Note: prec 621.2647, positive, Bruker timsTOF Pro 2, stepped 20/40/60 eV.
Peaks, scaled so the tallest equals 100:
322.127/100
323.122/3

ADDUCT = [2M+Na]+
FORMULA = C15H17N5O2
